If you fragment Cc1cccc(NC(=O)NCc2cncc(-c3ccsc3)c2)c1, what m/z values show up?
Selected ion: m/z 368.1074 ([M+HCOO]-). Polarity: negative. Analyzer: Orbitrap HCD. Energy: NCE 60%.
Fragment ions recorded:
m/z (Th): 215.0274,160.0218,106.0656,44.9977
INTENSITY: 4,6,100,66
assignment: C11H7N2OS-,C9H6NS-,C7H8N-,-
